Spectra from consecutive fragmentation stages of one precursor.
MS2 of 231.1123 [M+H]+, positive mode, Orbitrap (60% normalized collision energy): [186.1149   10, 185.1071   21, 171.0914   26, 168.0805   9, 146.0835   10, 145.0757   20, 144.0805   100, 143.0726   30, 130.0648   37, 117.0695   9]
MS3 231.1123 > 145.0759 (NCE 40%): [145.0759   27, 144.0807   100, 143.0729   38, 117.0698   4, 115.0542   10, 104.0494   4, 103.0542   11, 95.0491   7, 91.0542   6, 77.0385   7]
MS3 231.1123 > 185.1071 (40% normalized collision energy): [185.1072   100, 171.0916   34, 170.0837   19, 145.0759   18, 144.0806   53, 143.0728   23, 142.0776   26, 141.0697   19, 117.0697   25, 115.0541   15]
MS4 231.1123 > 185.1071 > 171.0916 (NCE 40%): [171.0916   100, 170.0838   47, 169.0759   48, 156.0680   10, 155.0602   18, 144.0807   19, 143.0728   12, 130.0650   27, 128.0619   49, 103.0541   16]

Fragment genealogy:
C13H15N2O2+ -(CH2O2)-> C12H13N2+ -(CH2)-> C11H11N2+
- Write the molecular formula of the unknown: C13H14N2O2
- SMILES: Cc1cc(C)n(-c2ccc(CC(=O)O)cc2)n1
